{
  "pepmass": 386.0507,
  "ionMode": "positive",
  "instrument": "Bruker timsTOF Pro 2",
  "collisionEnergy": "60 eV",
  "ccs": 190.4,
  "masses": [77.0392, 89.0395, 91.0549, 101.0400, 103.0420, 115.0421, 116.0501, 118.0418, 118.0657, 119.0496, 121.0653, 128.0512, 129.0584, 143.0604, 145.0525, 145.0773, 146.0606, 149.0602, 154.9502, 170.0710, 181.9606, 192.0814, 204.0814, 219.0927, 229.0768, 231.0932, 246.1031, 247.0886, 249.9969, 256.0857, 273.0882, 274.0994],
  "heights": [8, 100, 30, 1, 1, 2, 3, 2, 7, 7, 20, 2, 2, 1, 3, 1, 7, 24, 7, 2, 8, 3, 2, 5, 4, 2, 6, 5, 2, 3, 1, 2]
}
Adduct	[M+H]+
Formula	C18H16BrN3O2
Fragments	154.9502 C6H4Br+, 149.0602 C9H9O2+, 146.0606 C9H8NO+, 121.0653 C8H9O+, 118.0657 C8H8N+, 91.0549 C7H7+, 89.0395 C7H5+, 77.0392 C6H5+
Smiles	COCc1cccc(C(=O)Nc2cnn(-c3ccccc3Br)c2)c1
Name	N-[1-(2-bromophenyl)-1H-pyrazol-4-yl]-3-(methoxymethyl)benzamide
